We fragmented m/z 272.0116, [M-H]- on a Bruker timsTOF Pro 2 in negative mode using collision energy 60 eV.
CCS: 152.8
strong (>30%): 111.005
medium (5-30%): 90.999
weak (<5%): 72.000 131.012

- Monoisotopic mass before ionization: 273.0184
- The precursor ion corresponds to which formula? C10H5F3N3OS-
- What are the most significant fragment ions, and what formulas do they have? 131.012 C6H2F3-; 111.005 C6HF2-; 90.999 C6F-
- Calculated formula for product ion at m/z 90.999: C6F-
- Which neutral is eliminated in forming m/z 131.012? C4H3N3OS
- Assigned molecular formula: C10H6F3N3OS
- Rings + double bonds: 8
- Which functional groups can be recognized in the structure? amide, benzene ring, aryl fluoride
- Canonical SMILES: Fc1c(F)ccc(F)c1C(=O)Nc1nc(C)ns1
